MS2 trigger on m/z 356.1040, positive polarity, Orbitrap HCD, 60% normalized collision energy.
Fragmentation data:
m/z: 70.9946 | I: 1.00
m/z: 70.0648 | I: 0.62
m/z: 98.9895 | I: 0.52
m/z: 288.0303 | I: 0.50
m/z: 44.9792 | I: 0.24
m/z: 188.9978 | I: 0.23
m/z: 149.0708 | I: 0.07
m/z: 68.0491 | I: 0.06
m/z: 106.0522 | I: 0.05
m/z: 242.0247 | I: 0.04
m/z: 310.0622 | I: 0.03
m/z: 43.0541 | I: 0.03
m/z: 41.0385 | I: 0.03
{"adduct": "[M+H]+", "neutral_mass": "355.0966", "formula": "C16H16F3N3OS", "smiles": "C1(N)CCN(C(=O)c2nc(-c3ccc(C(F)(F)F)cc3)sc2C)C1"}
